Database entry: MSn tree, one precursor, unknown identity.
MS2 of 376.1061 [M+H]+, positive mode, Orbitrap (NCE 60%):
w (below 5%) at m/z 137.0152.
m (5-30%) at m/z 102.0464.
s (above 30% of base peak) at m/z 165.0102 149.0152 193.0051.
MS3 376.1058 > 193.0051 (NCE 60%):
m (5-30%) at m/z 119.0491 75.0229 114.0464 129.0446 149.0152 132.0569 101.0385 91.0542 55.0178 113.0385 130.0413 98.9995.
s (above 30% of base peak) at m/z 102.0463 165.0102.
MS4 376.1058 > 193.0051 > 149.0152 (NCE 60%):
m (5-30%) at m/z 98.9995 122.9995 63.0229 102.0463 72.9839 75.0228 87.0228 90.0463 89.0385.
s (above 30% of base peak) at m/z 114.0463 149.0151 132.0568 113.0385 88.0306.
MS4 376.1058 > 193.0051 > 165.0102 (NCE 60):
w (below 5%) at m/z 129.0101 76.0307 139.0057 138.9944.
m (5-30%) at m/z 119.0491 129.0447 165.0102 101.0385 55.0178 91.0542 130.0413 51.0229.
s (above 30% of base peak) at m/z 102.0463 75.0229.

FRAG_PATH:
C18H19ClN3O4+ -(C8H13N3O2)-> C10H6ClO2+ -(CO2)-> C9H6Cl+
C18H19ClN3O4+ -(C8H13N3O2)-> C10H6ClO2+ -(CO)-> C9H6ClO+
formula	C18H18ClN3O4
smiles	COC1CC(c2nnc(C)o2)N(C(=O)C2=Cc3cc(Cl)ccc3OC2)C1
